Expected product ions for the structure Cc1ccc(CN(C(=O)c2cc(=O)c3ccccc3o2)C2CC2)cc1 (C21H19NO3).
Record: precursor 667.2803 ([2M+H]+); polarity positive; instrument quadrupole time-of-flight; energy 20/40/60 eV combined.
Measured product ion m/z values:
DOMINANT [> 30 %]: m/z 334.145 [C21H20NO3+]
INTERMEDIATE [5–30 %]: m/z 105.071 [C8H9+] 140.083 146.098 [C10H12N+]
